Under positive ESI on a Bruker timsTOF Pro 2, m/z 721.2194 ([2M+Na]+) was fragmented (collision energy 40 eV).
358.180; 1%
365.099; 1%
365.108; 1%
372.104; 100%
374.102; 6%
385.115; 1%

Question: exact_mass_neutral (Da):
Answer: 349.1148
Question: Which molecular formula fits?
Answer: C18H20FNO3S
